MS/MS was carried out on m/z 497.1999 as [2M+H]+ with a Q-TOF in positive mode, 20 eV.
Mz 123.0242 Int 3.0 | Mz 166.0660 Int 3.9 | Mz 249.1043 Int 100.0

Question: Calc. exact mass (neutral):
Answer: 248.0961
Question: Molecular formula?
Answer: C13H13FN2O2
Question: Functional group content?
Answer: amide, benzene ring, aryl fluoride
Question: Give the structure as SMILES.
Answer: Cc1cc(CN(C)C(=O)c2cccc(F)c2)no1
